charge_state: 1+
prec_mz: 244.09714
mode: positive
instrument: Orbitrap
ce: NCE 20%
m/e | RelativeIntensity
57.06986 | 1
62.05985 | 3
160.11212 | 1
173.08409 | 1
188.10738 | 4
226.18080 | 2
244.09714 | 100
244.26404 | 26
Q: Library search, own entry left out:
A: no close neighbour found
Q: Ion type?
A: [M+H-H2O]+
Q: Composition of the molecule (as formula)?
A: C14H15NO4
Q: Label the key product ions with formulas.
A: 188.10738 C12H14NO+
Q: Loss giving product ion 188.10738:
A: C2O2
Q: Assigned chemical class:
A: Phenylpropanoids and polyketides > Coumarins and derivatives
Q: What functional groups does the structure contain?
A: carboxylic acid, aniline nitrogen, benzene ring
Q: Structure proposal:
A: C(C)N(CC)c1ccc2cc(C(=O)O)c(=O)oc2c1
